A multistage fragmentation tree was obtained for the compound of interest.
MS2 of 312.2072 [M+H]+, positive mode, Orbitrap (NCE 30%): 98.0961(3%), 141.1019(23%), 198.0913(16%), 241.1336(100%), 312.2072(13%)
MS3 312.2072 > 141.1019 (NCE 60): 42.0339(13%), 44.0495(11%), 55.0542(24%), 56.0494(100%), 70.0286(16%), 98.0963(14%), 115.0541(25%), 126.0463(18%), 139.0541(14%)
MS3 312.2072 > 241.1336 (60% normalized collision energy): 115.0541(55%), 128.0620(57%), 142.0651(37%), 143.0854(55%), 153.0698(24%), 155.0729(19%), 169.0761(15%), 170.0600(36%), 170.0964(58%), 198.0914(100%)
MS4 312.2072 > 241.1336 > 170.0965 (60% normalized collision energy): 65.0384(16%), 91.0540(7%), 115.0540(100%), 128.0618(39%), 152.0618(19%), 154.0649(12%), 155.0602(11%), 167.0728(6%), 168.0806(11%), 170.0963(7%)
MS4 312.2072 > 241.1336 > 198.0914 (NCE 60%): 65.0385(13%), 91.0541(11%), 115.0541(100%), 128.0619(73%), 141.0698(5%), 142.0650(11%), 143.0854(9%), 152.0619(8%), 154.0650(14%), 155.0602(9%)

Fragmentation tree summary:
C19H26N3O+ -(C12H13N)-> C7H13N2O+
C19H26N3O+ -(C4H9N)-> C15H17N2O+ -(C3H5NO)-> C12H12N+
C19H26N3O+ -(C4H9N)-> C15H17N2O+ -(C2H5N)-> C13H12NO+
- Based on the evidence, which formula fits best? C19H25N3O
- 2D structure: N(CCN1CCCC1)C(=O)c1cc(-c2ccccc2)cn1CC
- Exam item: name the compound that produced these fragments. 1-ETHYL-4-PHENYL-N-[2-(PYRROLIDIN-1-YL)ETHYL]-1H-PYRROLE-2-CARBOXAMIDE
